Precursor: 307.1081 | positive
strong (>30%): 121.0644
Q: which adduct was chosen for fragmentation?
[M+H]+
Chemical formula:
C18H14N2O3
Peaks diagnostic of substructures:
121.0644 = methoxybenzyl
Structure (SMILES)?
c1(=O)oc2ccccc2c2c1ncn2Cc1ccc(OC)cc1
Instrument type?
Orbitrap ID-X
Collision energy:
NCE 20
